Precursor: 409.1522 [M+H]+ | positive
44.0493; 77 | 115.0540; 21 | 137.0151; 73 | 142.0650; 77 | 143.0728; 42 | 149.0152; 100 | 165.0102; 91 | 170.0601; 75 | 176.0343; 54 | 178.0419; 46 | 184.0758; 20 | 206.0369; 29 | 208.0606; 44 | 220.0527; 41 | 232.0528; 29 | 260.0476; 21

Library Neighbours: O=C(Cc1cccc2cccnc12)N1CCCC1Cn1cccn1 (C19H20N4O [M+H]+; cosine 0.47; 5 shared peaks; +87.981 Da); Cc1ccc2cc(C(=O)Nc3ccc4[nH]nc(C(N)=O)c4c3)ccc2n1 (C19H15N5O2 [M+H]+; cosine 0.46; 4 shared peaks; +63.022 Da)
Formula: C20H25ClN2O5
Class: Organoheterocyclic compounds > Pyridines and derivatives > Hydropyridines
Groups: ester, methoxy, primary amine, benzene ring, aryl chloride
Smiles: CCOC(=O)C1=C(COCCN)NC(C)=C(C(=O)OC)C1c1ccccc1Cl
Name: Levamlodipine
Instrument: Orbitrap ID-X
Collision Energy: 60% (normalized)
